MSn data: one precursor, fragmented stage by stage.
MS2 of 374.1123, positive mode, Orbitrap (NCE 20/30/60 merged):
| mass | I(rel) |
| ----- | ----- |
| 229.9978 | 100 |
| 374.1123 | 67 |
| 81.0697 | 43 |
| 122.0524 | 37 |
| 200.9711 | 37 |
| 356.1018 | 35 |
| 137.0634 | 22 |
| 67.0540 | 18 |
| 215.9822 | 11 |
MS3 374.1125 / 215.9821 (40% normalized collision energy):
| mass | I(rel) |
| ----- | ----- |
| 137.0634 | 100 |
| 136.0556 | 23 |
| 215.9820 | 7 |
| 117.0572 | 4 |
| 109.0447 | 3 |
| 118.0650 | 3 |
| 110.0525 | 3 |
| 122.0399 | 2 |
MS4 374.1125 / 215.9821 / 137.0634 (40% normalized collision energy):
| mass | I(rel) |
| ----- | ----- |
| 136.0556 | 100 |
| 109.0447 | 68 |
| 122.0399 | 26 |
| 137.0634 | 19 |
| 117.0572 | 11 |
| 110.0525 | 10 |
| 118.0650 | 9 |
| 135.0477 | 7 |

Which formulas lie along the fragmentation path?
C17H26BrFNO2+, minus C9H18O2 gives C8H8BrFN+, minus Br gives C8H8FN+
Adduct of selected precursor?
[M+H]+
Predicted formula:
C17H25BrFNO2
Propose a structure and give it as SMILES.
C1CCCC1CC(CO)CNCC(O)c1ccc(F)c(Br)c1
